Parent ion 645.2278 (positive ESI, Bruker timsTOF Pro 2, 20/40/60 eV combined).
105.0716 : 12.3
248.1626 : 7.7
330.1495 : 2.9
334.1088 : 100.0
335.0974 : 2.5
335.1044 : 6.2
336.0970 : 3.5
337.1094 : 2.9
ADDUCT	[2M+Na]+
FORMULA	C15H21NO4S
SMILES	Cc1cccc(CS(=O)(=O)NC2CCC(C(=O)O)CC2)c1
